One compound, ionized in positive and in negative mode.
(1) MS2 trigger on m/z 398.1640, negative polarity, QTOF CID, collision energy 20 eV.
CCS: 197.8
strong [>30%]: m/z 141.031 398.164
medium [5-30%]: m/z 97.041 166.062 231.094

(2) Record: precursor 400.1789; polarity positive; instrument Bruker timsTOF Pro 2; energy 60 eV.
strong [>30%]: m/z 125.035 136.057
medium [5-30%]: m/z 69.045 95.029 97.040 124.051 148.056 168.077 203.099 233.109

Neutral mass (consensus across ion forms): 399.1713 from 398.1640 as [M-H]-, 399.1716 from 400.1789 as [M+H]+
Formula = C20H22FN5O3
Fragments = from the [M-H]- precursor, 231.094 C13H12FN2O-; 166.062 C7H8N3O2-; 97.041 C4H5N2O-
Smiles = Cc1nn(-c2ccccc2F)c(C)c1C1COCCN1C(=O)c1cn(C)c(=O)[nH]1
